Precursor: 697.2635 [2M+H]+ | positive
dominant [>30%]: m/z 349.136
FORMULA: C18H18F2N2O3
FRAGMENTS: 349.136 C18H19F2N2O3+
INSTRUMENT: Bruker timsTOF Pro 2
COLLISION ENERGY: 20 eV
CCS: 257.1
